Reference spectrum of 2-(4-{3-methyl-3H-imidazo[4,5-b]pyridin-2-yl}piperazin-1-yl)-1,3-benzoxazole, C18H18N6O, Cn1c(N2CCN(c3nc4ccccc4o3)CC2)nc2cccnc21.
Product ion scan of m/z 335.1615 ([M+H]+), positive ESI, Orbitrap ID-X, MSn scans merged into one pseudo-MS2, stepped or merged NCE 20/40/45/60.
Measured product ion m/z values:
[335.1615,100] C18H19N6O+
[175.0979,74] C9H11N4+
[161.0709,11] C9H9N2O+
[201.1135,11] C11H13N4+
[187.0866,10] C11H11N2O+
[134.0712,8] C7H8N3+
[133.0633,4] C7H7N3+
[148.0869,4] C8H10N3+
